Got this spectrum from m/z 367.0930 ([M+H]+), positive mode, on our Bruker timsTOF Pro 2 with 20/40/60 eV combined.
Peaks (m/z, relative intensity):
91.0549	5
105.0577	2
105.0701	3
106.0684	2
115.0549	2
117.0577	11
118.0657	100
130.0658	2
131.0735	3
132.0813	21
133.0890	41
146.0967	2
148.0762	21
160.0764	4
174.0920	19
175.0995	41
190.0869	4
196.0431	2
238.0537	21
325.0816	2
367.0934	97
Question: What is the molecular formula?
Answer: C17H16F2N2O3S
Question: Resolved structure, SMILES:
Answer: CC(=O)N1c2ccc(S(=O)(=O)Nc3cc(F)cc(F)c3)cc2CC1C
